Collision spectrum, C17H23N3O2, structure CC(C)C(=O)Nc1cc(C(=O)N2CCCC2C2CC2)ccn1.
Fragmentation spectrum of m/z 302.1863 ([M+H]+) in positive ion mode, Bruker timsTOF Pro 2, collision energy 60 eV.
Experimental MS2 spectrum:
mzs = np.array([78.034, 93.045, 94.053, 108.069, 121.041, 121.077, 123.056, 136.088, 138.067, 150.067, 174.103])
intensities = np.array([0.11, 0.17, 1.00, 0.12, 0.10, 0.06, 0.05, 0.07, 0.13, 0.07, 0.04])
ann = ["C5H4N+", "C5H5N2+", "C5H6N2+", "C6H8N2+", "C6H5N2O+", "C7H9N2+", "C6H7N2O+", "C7H10N3+", "", "C7H8N3O+", "C10H12N3+"]
